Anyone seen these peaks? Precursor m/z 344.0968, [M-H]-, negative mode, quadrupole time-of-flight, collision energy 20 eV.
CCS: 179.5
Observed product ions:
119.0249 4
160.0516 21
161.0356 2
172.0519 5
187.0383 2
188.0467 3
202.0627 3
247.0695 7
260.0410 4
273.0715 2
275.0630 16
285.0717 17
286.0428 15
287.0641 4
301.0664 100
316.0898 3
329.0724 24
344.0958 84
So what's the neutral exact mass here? 345.1037. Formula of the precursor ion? C16H12F2N5O2-. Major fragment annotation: 329.0724 C15H9F2N5O2-; 172.0519 C9H6N3O-; 160.0516 C8H6N3O-. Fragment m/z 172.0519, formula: C9H6N3O-. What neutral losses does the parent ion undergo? CH3 (a methyl radical) to 329.0724. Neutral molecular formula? C16H13F2N5O2. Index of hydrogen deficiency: 12. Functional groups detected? amide; methoxy; benzene ring; aryl fluoride. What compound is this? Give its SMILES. Cc1nnnn1-c1cc(NC(=O)c2ccc(F)c(F)c2)ccc1OC.
